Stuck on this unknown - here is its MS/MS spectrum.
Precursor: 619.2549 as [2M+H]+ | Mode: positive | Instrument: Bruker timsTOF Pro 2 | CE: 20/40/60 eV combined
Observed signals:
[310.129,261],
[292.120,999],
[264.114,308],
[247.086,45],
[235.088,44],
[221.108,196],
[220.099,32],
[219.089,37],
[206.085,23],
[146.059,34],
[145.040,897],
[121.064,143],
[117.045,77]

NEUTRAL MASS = 309.1226
PRECURSOR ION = C32H31N10O4+
FORMULA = C16H15N5O2
SMILES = O=C(NCc1cccc(CO)c1)c1cccc(-n2cnnn2)c1
